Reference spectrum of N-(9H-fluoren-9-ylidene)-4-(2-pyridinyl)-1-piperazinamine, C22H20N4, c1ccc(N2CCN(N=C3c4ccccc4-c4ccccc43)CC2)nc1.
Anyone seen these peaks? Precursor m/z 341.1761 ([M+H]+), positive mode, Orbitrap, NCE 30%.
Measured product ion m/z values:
95.0601; 49 / 107.0602; 22 / 119.0602; 18 / 121.0758; 11 / 131.0602; 7 / 133.0758; 12 / 135.0915; 9 / 162.1025; 100
